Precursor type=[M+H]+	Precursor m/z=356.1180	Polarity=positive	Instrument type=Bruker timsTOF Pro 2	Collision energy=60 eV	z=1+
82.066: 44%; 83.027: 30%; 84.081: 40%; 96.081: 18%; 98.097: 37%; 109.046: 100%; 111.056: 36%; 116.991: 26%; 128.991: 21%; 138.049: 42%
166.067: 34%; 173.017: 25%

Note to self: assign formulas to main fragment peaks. 173.017 C8H7ClFO+; 166.067 C9H9FNO+; 128.991 C6H3ClF+; 116.991 C5H3ClF+; 109.046 C7H6F+; 98.097 C6H12N+; 84.081 C5H10N+; 82.066 C5H8N+
Which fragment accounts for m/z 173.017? C8H7ClFO+
Neutral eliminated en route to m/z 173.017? C8H13N3O2
Suggest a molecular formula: C16H19ClFN3O3
Calc. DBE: 8
SMILES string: Cc1noc(C2CN(CCOc3ccc(F)cc3Cl)CC(C)O2)n1
